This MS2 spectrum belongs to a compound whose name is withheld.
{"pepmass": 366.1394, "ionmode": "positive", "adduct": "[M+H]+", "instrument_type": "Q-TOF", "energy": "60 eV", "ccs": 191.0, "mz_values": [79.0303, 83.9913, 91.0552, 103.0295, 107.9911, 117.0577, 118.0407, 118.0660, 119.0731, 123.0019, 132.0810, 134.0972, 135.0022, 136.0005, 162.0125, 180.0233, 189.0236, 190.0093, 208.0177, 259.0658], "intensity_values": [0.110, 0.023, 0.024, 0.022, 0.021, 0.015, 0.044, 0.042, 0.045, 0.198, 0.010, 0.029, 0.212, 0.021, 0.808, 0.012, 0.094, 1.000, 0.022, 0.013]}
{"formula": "C19H19N5OS", "smiles": "Cc1ccccc1N1CCN(C(=O)c2csc(-c3cnccn3)n2)CC1", "name": "2-{4-[4-(2-methylphenyl)piperazine-1-carbonyl]-1,3-thiazol-2-yl}pyrazine"}
